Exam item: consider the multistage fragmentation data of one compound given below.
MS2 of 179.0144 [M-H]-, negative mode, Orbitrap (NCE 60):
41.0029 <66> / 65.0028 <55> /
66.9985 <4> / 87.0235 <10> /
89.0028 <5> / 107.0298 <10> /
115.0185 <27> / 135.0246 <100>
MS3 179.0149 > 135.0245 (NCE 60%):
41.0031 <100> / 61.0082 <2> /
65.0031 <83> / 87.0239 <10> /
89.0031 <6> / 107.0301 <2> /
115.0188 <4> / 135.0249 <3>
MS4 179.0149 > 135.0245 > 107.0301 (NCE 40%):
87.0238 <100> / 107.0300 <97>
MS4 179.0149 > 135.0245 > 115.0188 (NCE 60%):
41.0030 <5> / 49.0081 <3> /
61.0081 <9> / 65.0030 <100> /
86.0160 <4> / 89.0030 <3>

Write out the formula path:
C9H4FO3- -(CO2)-> C8H4FO- -(CO)-> C7H4F-
C9H4FO3- -(CO2)-> C8H4FO- -(FH)-> C8H3O-
formula	C9H5FO3
smiles	c1(C(=O)O)coc2cc(F)ccc12
